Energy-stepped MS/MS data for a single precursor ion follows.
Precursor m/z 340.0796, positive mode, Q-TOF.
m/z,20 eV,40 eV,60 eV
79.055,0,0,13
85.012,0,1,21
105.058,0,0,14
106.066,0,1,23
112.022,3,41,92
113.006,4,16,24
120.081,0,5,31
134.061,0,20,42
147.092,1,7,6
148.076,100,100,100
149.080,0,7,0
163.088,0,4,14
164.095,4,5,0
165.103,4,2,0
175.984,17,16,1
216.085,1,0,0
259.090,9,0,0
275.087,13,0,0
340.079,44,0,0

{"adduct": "[M+H]+", "fragments": "175.984 C5H6NO2S2+; 163.088 C9H11N2O+; 148.076 C9H10NO+; 134.061 C8H8NO+; 120.081 C8H10N+; 112.022 C5H6NS+; 106.066 C7H8N+; 105.058 C7H7N+", "formula": "C14H17N3O3S2", "smiles": "CN(C)c1ccc(C(=O)NCc2ccc(S(N)(=O)=O)s2)cc1"}
